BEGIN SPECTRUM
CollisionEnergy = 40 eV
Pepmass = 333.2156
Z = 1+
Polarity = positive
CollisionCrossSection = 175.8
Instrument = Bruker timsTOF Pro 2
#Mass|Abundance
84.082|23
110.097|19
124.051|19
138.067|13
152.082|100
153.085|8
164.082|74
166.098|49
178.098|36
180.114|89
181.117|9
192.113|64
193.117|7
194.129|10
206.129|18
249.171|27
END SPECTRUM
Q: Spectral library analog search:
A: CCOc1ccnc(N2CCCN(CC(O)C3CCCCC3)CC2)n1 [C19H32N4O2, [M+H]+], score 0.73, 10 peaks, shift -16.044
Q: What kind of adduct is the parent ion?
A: [M+H]+
Q: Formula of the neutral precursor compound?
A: C15H24N8O
Q: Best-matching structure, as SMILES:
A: CCOc1ccnc(N2CCCN(C(C)c3nnnn3C)CC2)n1
Q: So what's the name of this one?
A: 1-(4-ethoxypyrimidin-2-yl)-4-[1-(1-methyl-1H-1,2,3,4-tetrazol-5-yl)ethyl]-1,4-diazepane
